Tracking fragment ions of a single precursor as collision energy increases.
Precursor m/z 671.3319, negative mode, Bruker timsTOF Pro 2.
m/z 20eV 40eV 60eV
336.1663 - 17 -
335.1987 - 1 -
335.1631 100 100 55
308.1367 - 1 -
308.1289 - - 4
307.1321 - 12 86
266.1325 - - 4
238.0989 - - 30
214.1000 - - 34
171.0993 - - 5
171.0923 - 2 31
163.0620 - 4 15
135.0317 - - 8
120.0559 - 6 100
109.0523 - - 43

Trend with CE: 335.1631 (C18H19N6O-) dominant early, 120.0559 (C6H6N3-) dominant late.
adduct	[2M-H]-
formula	C18H20N6O
smiles	Cc1c(C(=O)NC2(c3nnc[nH]3)CCC2)ccc2cnc(C3CC3)n12
